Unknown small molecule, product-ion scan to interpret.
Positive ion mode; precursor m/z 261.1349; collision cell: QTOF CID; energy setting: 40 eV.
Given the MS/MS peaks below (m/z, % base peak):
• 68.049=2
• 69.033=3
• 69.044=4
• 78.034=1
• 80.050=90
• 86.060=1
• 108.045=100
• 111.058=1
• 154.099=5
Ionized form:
[M+H]+
Anyone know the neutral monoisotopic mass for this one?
260.1273
Parent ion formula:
C13H17N4O2+
Assign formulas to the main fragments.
154.099 C7H12N3O+, 108.045 C6H6NO+, 80.050 C5H6N+, 69.044 C3H5N2+, 69.033 C4H5O+
What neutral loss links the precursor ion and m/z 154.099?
C6H5NO
Which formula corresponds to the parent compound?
C13H16N4O2
Which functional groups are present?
amide; alcohol; pyrazole
Inferred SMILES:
O=C(Cc1ccc[nH]1)NC1CC(O)C1n1cccn1
